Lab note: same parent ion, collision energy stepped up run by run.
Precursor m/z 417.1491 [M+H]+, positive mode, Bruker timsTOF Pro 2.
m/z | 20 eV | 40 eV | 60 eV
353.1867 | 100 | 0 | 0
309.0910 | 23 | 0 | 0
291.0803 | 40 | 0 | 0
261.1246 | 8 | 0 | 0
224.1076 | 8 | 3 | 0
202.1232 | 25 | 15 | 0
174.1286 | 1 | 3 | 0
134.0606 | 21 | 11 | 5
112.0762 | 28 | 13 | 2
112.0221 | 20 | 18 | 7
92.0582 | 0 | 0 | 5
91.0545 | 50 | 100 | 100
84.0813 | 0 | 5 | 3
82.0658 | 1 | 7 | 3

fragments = 309.0910 C14H17N2O4S+; 291.0803 C14H15N2O3S+; 202.1232 C13H16NO+; 134.0606 C8H8NO+; 112.0762 C6H10NO+; 112.0221 C5H6NS+; 91.0545 C7H7+
formula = C21H24N2O5S
smiles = Cc1cc(NC(=O)C2CCN(S(=O)(=O)Cc3ccccc3)CC2)ccc1C(=O)O
